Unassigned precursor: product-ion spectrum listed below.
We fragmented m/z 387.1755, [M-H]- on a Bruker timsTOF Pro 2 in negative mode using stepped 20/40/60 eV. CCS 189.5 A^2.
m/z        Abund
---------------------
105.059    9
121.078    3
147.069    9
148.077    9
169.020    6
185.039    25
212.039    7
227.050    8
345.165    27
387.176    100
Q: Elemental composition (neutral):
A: C21H28N2O3S
Q: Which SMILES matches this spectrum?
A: CC(=O)Nc1cc(S(=O)(=O)NCC(Cc2ccccc2)C(C)C)ccc1C
